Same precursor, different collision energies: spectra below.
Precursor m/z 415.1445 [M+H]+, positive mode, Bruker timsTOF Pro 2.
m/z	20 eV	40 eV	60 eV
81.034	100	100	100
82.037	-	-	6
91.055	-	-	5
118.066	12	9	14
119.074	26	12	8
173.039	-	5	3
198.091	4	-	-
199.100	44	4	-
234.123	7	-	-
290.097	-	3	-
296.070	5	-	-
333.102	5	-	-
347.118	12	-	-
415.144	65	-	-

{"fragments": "347.118 C16H19N4O3S+; 119.074 C8H9N+; 118.066 C8H8N+; 81.034 C5H5O+", "formula": "C20H22N4O4S", "smiles": "Cc1nn(CC(=O)NCc2ccco2)c(C)c1S(=O)(=O)N1CCc2ccccc21"}
